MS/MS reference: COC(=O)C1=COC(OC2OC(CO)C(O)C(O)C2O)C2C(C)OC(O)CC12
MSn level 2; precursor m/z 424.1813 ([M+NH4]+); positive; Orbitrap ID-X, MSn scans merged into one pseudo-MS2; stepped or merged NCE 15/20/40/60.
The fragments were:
45.0335 11
53.0386 11
71.0491 18
77.0385 17
81.0334 16
91.0542 11
95.0491 33
103.0542 11
109.0284 17
121.0647 13
139.0389 47
141.0545 32
149.0597 24
155.0338 38
167.0703 16
177.0547 31
183.0653 23
195.0653 48
209.0810 16
227.0916 100
